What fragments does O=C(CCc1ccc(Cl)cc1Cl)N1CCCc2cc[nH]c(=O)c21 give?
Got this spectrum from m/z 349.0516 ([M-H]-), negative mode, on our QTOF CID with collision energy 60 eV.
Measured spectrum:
strong (>30%): 121.0411 [C6H5N2O-] 149.0725 [C8H9N2O-]
medium (5-30%): 119.0255 [C6H3N2O-]
weak (<5%): 133.0410 [C7H5N2O-] 147.0561 [C8H7N2O-]
Collision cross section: 181.1
